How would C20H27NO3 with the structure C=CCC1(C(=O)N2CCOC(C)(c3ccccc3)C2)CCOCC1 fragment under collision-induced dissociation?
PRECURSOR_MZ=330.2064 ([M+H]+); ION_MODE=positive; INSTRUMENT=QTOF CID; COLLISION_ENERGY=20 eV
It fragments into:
330.207 / 581 = C20H28NO3+
197.118 / 21 = C11H17O3+
178.123 / 30 = C11H16NO+
153.091 / 31 = C9H13O2+
125.097 / 999 = C8H13O+
107.086 / 131 = C8H11+
97.102 / 35 = C7H13+
95.086 / 27 = C7H11+
81.070 / 329 = C6H9+
79.055 / 167 = C6H7+
Collision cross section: 172.2
